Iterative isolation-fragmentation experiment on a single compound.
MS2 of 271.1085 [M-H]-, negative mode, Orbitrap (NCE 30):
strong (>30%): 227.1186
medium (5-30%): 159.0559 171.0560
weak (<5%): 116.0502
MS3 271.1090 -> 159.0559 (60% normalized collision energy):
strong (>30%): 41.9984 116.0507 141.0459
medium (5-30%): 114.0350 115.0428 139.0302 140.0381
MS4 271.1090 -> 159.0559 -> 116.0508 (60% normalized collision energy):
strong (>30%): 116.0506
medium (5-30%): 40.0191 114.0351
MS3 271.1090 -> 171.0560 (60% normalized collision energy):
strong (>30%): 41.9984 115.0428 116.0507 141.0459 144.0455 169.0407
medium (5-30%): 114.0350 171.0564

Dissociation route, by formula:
C15H15N2O3- -(C6H8O2)-> C9H7N2O- -(CHNO)-> C8H6N-
C15H15N2O3- -(C5H8O2)-> C10H7N2O-
Formula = C15H16N2O3
Smiles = C1CCC(CC(=O)O)N1C(=O)c1ccc2cc[nH]c2c1
